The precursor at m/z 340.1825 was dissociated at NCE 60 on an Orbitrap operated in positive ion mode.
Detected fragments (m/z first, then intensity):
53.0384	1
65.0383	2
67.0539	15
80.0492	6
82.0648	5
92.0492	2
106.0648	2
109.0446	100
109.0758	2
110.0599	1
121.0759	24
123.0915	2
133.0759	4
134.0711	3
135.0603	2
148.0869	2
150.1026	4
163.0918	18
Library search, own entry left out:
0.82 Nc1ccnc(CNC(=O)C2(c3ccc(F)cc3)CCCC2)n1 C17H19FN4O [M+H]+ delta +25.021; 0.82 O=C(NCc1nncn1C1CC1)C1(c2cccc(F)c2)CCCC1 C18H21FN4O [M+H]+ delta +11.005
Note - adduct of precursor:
[M+H]+
Molecular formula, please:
C20H22FN3O
MS2 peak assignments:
163.0918 C11H12F+, 121.0759 C7H9N2+, 109.0446 C7H6F+
Enter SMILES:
C1CCC(C(=O)N2CCc3nc(C)ncc3C2)(c2cccc(F)c2)C1
